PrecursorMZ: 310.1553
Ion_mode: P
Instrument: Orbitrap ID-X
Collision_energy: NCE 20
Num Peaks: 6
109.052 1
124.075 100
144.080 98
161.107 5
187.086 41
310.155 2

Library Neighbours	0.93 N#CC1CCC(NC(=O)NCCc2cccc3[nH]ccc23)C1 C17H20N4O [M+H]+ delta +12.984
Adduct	[M+H]+
Neutral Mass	309.1477
Candidate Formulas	C18H19N3O2 (+1.0 ppm), C12H25Cl2N5 (-2.2 ppm), C16H24NO3P (-4.4 ppm); 15 CHNOPSFCl formulas within 5 ppm
Formula	C18H19N3O2
Fragments	187.086 C11H11N2O+; 161.107 C10H13N2+; 144.080 C10H10N+; 124.075 C7H10NO+
Class	Benzene and substituted derivatives
Smiles	COc1ccccc1NC(=O)NCCc1c[nH]c2ccccc12
